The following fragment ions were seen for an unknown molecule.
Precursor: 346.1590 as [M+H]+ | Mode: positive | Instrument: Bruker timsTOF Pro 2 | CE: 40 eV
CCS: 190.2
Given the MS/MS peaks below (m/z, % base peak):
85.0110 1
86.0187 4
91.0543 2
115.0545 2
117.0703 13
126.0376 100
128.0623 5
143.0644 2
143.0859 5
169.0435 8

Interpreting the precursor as [M+H]+ gives M = 346.1590 - 1.0073, i.e. 345.1517 Da.
Mass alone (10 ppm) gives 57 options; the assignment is C18H23N3O2S, error +1.8 ppm, RDBE 9.
Fragment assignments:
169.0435 C7H9N2OS+, loss of C11H15NO
143.0859 C11H11+, loss of C7H13N3O2S
128.0623 C10H8+, loss of C8H16N3O2S
126.0376 C6H8NS+, loss of C12H16N2O2
117.0703 C9H9+, loss of C9H15N3O2S
Substructures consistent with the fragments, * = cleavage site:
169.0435 *C(=O)NCc1nc(C)c(C)s1
126.0376 *Cc1nc(C)c(C)s1
Final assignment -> 3-[(4,5-dimethyl-1,3-thiazol-2-yl)methyl]-1-(2-phenyloxan-4-yl)urea, C18H23N3O2S, Cc1nc(CNC(=O)NC2CCOC(c3ccccc3)C2)sc1C
